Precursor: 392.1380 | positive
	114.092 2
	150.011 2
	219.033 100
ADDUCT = [M+H]+
CANDIDATE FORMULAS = C12H28Cl2N5O3P (+0.1 ppm), C19H22ClN3O4 (+2.1 ppm), C11H23F2N5O6S (-7.6 ppm), C23H22NO3P (-7.7 ppm), C24H22ClNO2 (-8.1 ppm); 124 CHNOPSFCl formulas within 10 ppm
FORMULA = C19H22ClN3O4
FRAGMENTS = 219.033 C11H8ClN2O+
SMILES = Cc1nn(-c2ccc(Cl)cc2)cc1C(=O)N(CCC(=O)O)CC1CCCO1
NAME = 3-{1-[1-(4-chlorophenyl)-3-methyl-1H-pyrazol-4-yl]-N-[(oxolan-2-yl)methyl]formamido}propanoic acid
INSTRUMENT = Bruker timsTOF Pro 2
COLLISION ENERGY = 40 eV
CCS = 196.8
